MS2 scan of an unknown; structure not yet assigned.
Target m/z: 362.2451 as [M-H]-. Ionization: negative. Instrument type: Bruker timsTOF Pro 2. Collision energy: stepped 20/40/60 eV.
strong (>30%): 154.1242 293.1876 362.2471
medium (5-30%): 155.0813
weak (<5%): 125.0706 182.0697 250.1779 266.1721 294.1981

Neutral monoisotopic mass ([M-H]-): 362.2451 + 1.0073 = 363.2524 Da
17 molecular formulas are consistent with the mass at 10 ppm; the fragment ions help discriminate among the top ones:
C20H33N3O3 +0.5 ppm, 96%
C13H33N9OS -1.4 ppm, 98%
C15H34ClN7O +2.9 ppm, 98%
C16H29N9O +7.9 ppm, 99%
The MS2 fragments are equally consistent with C20H33N3O3 and with C16H29N9O; C20H33N3O3 is the formula (+0.5 ppm, RDBE 6).
Main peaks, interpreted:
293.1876 C16H25N2O3-, loss of C4H7N
154.1242 C9H16NO-, loss of C11H16N2O2
Fragment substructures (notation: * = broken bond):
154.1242 *NC(=O)CC1CCCC(C)C1
Pretty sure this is O=C(CC1CCCC(C)C1)NC(c1nc(C(C)C)no1)C1CCOCC1 - formula checks out as C20H33N3O3.
